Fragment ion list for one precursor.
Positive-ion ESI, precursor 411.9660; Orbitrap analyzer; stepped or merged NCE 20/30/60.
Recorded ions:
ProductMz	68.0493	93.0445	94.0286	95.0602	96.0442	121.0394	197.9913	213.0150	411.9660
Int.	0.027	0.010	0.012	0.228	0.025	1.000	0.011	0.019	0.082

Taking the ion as [M+H]+, the neutral mass is 411.9660 - 1.0073 = 410.9587 Da.
Elemental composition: C15H15Br2N3O, +1.3 ppm, RDBE 9.
Fragment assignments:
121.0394 C6H5N2O+, loss of C9H11Br2N
95.0602 C5H7N2+, loss of C10H9Br2NO
Explained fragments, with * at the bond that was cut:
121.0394 *C(=O)Nc1cccnc1
95.0602 *Nc1cccnc1
Verdict: CC(C)c1cc(Br)c(NC(=O)Nc2cccnc2)c(Br)c1 (formula C15H15Br2N3O).
Superclass/class: Benzene and substituted derivatives
